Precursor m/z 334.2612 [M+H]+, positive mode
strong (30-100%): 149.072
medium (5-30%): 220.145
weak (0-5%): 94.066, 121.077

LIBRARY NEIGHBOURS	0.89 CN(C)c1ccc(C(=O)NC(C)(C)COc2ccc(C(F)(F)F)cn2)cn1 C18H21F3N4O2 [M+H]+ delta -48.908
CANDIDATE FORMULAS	C17H36ClN3O (-2.3 ppm), C18H31N5O (+3.2 ppm), C17H35NO5 (+7.2 ppm); 7 CHNOPSFCl formulas within 10 ppm
FORMULA	C18H31N5O
FRAGMENTS	220.145 C12H18N3O+, 149.072 C8H9N2O+, 94.066 C6H8N+
RDBE	6
SMILES	CCN1CCN(CC(C)CNC(=O)c2ccc(N(C)C)nc2)CC1
INSTRUMENT	Bruker timsTOF Pro 2
COLLISION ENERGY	40 eV
CCS	188.5
